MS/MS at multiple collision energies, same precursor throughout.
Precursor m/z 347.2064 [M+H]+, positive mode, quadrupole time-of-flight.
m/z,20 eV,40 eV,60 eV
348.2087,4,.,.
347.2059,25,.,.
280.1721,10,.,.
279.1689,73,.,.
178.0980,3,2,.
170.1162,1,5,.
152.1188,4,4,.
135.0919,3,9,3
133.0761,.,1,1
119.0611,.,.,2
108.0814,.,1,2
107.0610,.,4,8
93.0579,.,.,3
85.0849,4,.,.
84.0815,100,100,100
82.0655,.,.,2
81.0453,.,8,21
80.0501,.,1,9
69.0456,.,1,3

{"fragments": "279.1689 C13H22F3N2O+, 84.0815 C5H10N+", "formula": "C16H25F3N4O", "smiles": "CC(C)(C)CC(NC(=O)N1CCCCC1c1cn[nH]c1)C(F)(F)F"}
